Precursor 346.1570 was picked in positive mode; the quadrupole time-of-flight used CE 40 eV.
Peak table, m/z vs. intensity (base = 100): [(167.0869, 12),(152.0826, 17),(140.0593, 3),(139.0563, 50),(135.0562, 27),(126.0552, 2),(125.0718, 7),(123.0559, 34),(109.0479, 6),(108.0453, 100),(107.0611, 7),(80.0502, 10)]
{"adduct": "[M+H]+", "neutral_mass": "345.1489", "fragments": "167.0869 C10H12FO+, 139.0563 C8H8FO+, 123.0559 C6H7N2O+", "formula": "C18H20FN3O3", "smiles": "COc1ccc(CC(C)C(=O)N2CCc3nc[nH]c(=O)c3C2)cc1F", "name": "6-[3-(3-fluoro-4-methoxyphenyl)-2-methylpropanoyl]-3H,4H,5H,6H,7H,8H-pyrido[4,3-d]pyrimidin-4-one"}
